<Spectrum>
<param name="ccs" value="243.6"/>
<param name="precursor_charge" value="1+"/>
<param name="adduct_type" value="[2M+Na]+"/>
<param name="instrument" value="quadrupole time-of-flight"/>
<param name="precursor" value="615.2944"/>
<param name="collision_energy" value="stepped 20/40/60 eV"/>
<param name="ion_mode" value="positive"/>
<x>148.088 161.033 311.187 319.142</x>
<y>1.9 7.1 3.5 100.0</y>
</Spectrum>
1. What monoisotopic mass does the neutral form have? 296.1525
2. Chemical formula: C18H20N2O2
3. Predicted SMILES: O=C(Cc1ccon1)N1CC2CCCCC21c1ccccc1
